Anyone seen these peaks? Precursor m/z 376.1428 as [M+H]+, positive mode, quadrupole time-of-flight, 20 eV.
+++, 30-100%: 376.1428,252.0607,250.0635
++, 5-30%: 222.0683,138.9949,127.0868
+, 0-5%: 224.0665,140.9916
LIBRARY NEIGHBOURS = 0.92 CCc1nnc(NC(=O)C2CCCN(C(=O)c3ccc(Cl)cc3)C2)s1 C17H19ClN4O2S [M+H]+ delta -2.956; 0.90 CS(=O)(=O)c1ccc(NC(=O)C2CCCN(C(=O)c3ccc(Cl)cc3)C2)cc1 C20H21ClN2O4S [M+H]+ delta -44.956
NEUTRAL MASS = 375.1350
FORMULA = C19H22ClN3O3
FRAGMENTS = 250.0635 C13H13ClNO2+, 222.0683 C12H13ClNO+, 138.9949 C7H4ClO+
SMILES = N(C)(Cc1cc(C)on1)C(=O)C1CCCN(C(=O)c2ccc(Cl)cc2)C1
NAME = 1-(4-chlorobenzoyl)-N-methyl-N-[(5-methyl-1,2-oxazol-3-yl)methyl]piperidine-3-carboxamide
